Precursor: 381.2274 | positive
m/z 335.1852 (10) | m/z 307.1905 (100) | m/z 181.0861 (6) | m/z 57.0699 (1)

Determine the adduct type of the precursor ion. [M+H]+. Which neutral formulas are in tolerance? C21H32O6 (+0.6 ppm), C18H33FO7 (-2.4 ppm), C22H28N4O2 (-2.9 ppm), C18H24N10 (+4.2 ppm), C19H37FO2S2 (-4.7 ppm); 24 CHNOPSFCl formulas within 5 ppm. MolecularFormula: C21H32O6. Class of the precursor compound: Carbonyl compounds. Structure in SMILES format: CCCCCCCC(=O)c1cc(OC)c(OC)c(OC)c1CC(=O)OCC. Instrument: Orbitrap ID-X. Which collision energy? NCE 20%.
